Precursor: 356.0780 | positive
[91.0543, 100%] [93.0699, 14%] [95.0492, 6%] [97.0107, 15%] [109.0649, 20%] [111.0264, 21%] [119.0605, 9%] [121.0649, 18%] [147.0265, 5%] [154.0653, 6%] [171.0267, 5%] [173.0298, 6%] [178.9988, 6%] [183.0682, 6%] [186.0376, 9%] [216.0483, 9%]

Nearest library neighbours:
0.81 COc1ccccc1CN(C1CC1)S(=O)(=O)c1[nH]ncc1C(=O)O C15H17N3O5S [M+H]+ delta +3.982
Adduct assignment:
[M+H-H2O]+
Candidate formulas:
C19H19NO3S2 (+1.7 ppm), C14H14F3N5O2S (-2.0 ppm), C13H12N9O3P (+3.3 ppm); 68 CHNOPSFCl formulas within 5 ppm
Predicted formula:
C19H19NO3S2
Annotate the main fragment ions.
178.9988 C9H7S2+, 121.0649 C8H9O+, 111.0264 C6H7S+, 109.0649 C7H9O+, 97.0107 C5H5S+, 95.0492 C6H7O+, 93.0699 C7H9+, 91.0543 C7H7+
Tentative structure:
c1csc(C(O)(CNC(=O)COc2ccccc2C)c2cccs2)c1
Instrument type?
Orbitrap ID-X
Which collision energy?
NCE 60%
